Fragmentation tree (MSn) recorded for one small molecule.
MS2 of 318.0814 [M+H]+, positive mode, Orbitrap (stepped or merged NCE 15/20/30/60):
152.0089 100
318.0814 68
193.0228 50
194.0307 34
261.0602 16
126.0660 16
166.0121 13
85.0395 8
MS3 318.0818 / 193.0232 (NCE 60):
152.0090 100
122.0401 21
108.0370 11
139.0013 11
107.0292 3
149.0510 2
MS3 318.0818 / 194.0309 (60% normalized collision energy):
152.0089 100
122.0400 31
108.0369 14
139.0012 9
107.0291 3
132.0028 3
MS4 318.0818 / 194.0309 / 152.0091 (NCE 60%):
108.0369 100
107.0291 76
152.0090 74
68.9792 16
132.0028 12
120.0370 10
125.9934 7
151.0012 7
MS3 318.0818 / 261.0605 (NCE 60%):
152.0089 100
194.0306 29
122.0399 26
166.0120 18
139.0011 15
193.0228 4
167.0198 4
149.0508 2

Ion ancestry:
C14H13FN5OS+, minus C5H7N3O gives C9H6FN2S+
C14H13FN5OS+, minus C5H6N3O gives C9H7FN2S+, minus CH2N2 gives C8H5FS+
1. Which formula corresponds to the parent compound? C14H12FN5OS
2. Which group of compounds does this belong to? Azoles / Thiazoles
3. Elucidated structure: CC(=NNc1nc(-c2ccc(F)cc2)cs1)c1nonc1C
4. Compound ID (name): N-[4-(4-Fluoro-phenyl)-3H-thiazol-2-ylidene]-N'-[1-(4-methyl-furazan-3-yl)-ethylidene]-hydrazine
